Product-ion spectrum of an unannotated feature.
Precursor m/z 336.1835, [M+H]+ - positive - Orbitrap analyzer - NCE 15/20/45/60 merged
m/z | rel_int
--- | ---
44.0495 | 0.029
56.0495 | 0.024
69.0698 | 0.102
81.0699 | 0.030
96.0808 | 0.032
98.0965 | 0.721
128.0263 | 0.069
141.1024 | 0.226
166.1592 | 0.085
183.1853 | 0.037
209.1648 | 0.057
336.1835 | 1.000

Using [M+H]+, the arithmetic 336.1835 - 1.0073 gives 335.1762 Da for M.
13 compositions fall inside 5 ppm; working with C18H26ClN3O (-0.6 ppm; RDBE 7).
Annotated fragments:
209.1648 C12H21N2O+, loss of C6H6ClN
183.1853 C11H23N2+, loss of C7H4ClNO
166.1592 C11H20N+, loss of C7H7ClN2O
141.1024 C7H13N2O+, loss of C11H14ClN
128.0263 C6H7ClN+, loss of C12H20N2O
98.0965 C6H12N+, loss of C12H15ClN2O
69.0698 C5H9+, loss of C13H18ClN3O
Compound: C1CCCC1N1CCC(CNC(=O)Nc2ccccc2Cl)CC1; Formula: C18H26ClN3O
